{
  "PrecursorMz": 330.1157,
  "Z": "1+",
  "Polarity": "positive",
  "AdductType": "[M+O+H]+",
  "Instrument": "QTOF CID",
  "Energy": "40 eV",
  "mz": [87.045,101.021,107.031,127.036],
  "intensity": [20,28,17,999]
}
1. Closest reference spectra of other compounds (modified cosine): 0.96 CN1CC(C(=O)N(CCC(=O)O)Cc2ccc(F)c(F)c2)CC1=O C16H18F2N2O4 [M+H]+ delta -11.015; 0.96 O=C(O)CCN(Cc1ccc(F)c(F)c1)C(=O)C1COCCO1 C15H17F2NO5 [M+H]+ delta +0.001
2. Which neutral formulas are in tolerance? C12H18F3NO5 (-0.6 ppm), C15H17F2NO4 (+3.0 ppm), C9H19N3O9 (+4.4 ppm), C10H17F6NO3 (+7.2 ppm); 42 CHNOPSFCl formulas within 10 ppm
3. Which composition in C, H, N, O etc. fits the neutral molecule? C15H17F2NO4
4. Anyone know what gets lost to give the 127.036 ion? C8H13NO5
5. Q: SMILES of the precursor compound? O=C(O)CC1CN(C(=O)CCc2cc(F)ccc2F)CCO1
6. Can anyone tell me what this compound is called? 2-{4-[3-(2,5-difluorophenyl)propanoyl]morpholin-2-yl}acetic acid
